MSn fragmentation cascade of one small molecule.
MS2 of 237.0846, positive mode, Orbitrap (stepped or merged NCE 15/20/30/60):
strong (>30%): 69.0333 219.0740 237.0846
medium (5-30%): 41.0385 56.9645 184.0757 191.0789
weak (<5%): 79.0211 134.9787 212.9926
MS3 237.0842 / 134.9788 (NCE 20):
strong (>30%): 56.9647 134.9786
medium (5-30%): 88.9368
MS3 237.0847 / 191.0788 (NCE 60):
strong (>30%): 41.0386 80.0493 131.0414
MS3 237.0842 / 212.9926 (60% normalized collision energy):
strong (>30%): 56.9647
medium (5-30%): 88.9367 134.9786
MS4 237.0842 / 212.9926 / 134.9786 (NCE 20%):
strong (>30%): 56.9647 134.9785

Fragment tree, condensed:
C9H12F3N2O2+, minus CH2O2 gives C8H10F3N2+
Which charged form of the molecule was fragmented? [M+H]+. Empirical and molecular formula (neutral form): C9H11F3N2O2. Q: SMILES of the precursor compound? Cc1cc(C(F)(F)F)nn1CC(C)C(=O)O.
